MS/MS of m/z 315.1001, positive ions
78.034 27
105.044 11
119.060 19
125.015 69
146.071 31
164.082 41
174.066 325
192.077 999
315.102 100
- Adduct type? [M+H]+
- Chemical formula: C16H15ClN4O
- For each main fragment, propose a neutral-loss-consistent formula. 174.066 C9H8N3O+, 146.071 C8H8N3+, 125.015 C7H6Cl+
- Compute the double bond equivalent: 11
- Identify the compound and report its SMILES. Cc1cc(C)n2ncc(C(=O)NCc3ccc(Cl)cc3)c2n1
- Which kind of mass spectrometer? Orbitrap ID-X
- Which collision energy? stepped or merged NCE 15/20/60
